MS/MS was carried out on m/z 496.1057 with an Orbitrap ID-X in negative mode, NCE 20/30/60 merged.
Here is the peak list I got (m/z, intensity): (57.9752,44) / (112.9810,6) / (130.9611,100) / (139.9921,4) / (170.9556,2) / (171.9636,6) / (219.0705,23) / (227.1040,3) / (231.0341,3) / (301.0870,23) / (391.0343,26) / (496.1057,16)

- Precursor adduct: [M-H]-
- Molecular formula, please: C22H23N7OS3
- Which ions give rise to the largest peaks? 391.0343 C14H13N7OS3-, 219.0705 C10H11N4S-, 171.9636 C4H2N3OS2-, 130.9611 C2HN3S2-, 57.9752 CNS-
- Groups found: amide; aniline nitrogen; thioether; benzene ring
- SMILES: CCn1c(SCC(=O)Nc2nnc(SCc3cccc(C)c3)s2)nnc1-c1ccc(N)cc1
